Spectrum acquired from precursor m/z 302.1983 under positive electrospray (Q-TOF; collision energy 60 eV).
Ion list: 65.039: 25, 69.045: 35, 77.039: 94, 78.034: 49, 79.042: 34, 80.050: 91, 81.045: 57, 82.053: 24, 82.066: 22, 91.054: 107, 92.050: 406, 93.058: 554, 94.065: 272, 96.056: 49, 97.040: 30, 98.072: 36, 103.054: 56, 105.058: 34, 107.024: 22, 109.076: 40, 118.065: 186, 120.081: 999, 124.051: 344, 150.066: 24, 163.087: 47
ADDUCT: [M+H]+
PRECURSOR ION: C16H24N5O+
FRAGMENTS: 124.051 C5H6N3O+; 120.081 C8H10N+; 118.065 C8H8N+; 94.065 C6H8N+; 93.058 C6H7N+; 92.050 C6H6N+; 91.054 C7H7+; 77.039 C6H5+
FORMULA: C16H23N5O
RDBE: 8
GROUPS: urea, pyridine, pyrazole
SMILES: CC(Cc1cccnc1)NC(=O)Nc1cn(C)nc1C(C)C
